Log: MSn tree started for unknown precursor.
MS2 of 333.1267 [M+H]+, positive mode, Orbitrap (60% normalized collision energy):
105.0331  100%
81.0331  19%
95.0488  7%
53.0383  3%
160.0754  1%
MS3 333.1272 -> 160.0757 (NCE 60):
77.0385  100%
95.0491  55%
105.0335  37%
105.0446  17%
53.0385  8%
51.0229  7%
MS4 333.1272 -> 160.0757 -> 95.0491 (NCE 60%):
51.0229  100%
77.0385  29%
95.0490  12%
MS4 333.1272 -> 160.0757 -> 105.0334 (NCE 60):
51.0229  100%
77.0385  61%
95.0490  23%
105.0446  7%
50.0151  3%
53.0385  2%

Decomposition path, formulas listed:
C17H21N2O3S+ -(C7H11NO2S)-> C10H10NO+ -(C3H5N)-> C7H5O+
Q: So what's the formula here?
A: C17H20N2O3S
Q: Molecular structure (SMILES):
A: c1ccoc1CNC(=O)C(CCSC)NC(=O)c1ccccc1
